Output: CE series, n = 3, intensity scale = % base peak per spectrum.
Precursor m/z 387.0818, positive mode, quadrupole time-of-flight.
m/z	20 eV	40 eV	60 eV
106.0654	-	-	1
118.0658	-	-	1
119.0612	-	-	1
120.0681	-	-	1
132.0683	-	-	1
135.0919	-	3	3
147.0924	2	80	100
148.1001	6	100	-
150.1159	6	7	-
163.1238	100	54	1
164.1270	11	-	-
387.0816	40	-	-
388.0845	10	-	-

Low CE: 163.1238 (C10H15N2+) most intense. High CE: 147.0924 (C9H11N2+) most intense.
adduct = [M+H]+
formula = C18H19BrN4O
smiles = CN(C)c1ccccc1N(C)Cc1nnc(-c2ccccc2Br)o1
